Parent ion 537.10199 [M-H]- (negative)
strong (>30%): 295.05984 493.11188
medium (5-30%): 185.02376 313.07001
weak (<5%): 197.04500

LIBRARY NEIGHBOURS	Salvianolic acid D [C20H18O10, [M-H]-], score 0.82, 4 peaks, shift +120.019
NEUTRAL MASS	538.1111
CANDIDATE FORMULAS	C23H22Cl2F2N6O3 (-1.1 ppm), C33H19N2O4P (+1.9 ppm), C17H25ClF5N6O2PS (-2.5 ppm), C27H22O12 (-3.5 ppm), C22H19FN10O2S2 (-4.7 ppm); 351 CHNOPSFCl formulas within 5 ppm
FORMULA	C27H22O12
NP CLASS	Shikimates and Phenylpropanoids > Lignans
GROUPS	carboxylic acid; ester; phenol; benzene ring
SMILES	O=C(C=Cc1ccc(O)c2c1C(C(=O)O)C(c1ccc(O)c(O)c1)O2)OC(Cc1ccc(O)c(O)c1)C(=O)O
NAME	Lithospermic acid
MAIN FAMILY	Lamiaceae
INSTRUMENT	Orbitrap ID-X
COLLISION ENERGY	NCE 15
